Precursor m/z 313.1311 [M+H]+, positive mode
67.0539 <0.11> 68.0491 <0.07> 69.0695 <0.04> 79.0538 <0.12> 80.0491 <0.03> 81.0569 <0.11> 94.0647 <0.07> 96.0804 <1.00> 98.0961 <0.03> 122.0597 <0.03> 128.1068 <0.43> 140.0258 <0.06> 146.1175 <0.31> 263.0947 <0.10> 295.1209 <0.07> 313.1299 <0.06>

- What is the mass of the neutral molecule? 312.1241
- Chemical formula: C15H21ClN2O3
- What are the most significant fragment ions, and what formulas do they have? 263.0947 C14H16ClN2O+, 146.1175 C7H16NO2+, 128.1068 C7H14NO+, 96.0804 C6H10N+, 81.0569 C5H7N+, 79.0538 C6H7+, 68.0491 C4H6N+, 67.0539 C5H7+
- Detected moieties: alcohol; methoxy; urea; benzene ring; piperidine; aryl chloride
- Inferred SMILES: COCC1(O)CCN(C(=O)Nc2ccc(Cl)cc2C)CC1
- MS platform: Orbitrap ID-X
- Which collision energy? NCE 20/30/60 merged
